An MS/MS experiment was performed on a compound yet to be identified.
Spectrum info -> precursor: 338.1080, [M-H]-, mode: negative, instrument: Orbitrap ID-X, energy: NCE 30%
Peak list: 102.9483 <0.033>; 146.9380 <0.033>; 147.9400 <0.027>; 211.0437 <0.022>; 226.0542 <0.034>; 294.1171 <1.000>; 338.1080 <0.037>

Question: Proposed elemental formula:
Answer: C16H21NO5S
Question: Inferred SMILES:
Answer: CC1C(C(=O)O)CCN1S(=O)(=O)c1ccc2c(c1)CC(C)(C)O2
